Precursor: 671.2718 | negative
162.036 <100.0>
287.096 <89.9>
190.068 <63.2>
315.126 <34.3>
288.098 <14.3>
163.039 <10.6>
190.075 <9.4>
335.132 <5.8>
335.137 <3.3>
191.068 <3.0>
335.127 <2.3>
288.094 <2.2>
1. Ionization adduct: [2M-H]-
2. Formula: C16H18F2N4O2
3. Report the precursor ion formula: C32H35F4N8O4-
4. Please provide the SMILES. O=C(NCCCc1nc(=O)[nH][nH]1)C1(c2ccc(F)cc2F)CCC1
5. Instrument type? Bruker timsTOF Pro 2
6. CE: 60 eV
7. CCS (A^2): 243.1
